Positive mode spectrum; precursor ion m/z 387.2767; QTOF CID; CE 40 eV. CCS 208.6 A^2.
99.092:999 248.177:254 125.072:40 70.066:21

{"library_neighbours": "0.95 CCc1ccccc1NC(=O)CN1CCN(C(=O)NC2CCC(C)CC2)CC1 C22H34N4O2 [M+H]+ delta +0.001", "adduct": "[M+H]+", "formula": "C22H34N4O2", "fragments": "248.177 C14H22N3O+, 125.072 C6H9N2O+, 99.092 C5H11N2+", "smiles": "Cc1cccc(NC(=O)CN2CCN(C(=O)NC3CCC(C)CC3)CC2)c1C"}
